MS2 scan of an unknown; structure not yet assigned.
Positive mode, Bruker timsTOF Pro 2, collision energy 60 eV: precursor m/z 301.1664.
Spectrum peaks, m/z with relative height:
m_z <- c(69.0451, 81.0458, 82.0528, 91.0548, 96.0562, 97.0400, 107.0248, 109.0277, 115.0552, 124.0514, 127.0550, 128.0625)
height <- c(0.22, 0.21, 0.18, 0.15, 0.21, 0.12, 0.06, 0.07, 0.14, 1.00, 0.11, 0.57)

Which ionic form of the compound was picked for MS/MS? [M+H]+
Formula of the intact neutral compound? C16H20N4O2
Propose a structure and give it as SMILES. Cn1cc(NC(=O)NCC2CCOC2c2ccccc2)cn1
